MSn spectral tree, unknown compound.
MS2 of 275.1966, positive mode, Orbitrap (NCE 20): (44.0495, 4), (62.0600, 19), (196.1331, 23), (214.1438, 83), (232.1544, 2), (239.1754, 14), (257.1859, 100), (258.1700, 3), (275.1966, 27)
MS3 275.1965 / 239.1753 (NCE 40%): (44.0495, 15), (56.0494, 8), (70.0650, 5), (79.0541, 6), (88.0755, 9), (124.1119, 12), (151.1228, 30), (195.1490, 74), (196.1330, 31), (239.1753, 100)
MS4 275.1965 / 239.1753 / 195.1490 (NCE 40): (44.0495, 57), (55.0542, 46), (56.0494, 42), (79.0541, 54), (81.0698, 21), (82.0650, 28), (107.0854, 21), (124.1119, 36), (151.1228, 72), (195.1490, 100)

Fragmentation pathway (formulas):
C13H27N2O4+, minus H4O2 gives C13H23N2O2+, minus C2H4O gives C11H19N2O+
adduct	[M+H]+
formula	C13H26N2O4
smiles	O=C(CCCCCCCC(=O)NCCO)NCCO
name	Adelmidrol
